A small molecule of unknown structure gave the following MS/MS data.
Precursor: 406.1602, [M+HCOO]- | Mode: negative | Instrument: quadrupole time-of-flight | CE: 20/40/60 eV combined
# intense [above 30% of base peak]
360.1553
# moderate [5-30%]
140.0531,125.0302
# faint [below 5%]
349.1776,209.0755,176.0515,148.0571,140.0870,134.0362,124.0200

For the [M+HCOO]- case the neutral comes to 406.1602 - 44.9982 = 361.1620 Da.
Accurate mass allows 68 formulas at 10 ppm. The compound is C19H24FN3OS (-1.1 ppm, 9 rings plus double bonds).
Fragment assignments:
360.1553 C19H23FN3OS-, loss of formic acid from the adduct (CH2O2)
209.0755 C10H13N2OS-, loss of C10H12FNO2
140.0531 C7H10NS-, loss of C13H15FN2O3
125.0302 C6H7NS-, loss of C14H18FN2O3
Putative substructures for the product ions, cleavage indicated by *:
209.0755 *C(=O)NC(C)c1nc(C(C)(C)C)cs1
140.0531 *c1nc(C(C)(C)C)cs1
The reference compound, CC(NC(=O)N1CCc2cc(F)ccc2C1)c1nc(C(C)(C)C)cs1, has the formula C19H24FN3OS.
